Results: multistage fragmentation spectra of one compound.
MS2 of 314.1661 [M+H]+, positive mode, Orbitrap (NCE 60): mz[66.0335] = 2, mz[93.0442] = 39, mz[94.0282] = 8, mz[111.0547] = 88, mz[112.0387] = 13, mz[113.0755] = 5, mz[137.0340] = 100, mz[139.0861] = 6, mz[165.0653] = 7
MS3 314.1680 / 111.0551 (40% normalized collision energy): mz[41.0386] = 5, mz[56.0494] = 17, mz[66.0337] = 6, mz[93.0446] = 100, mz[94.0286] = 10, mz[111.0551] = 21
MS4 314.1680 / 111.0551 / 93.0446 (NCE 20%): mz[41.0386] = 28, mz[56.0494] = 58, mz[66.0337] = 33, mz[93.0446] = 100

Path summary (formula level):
C15H22F2N3O2+, minus C10H15F2NO gives C5H7N2O+, minus H2O gives C5H5N2+
- Deduce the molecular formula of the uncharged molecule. C15H21F2N3O2
- Which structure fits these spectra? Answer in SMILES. CCOc1cccc(NC(=O)NC2(C)CCC(F)(F)CC2)n1
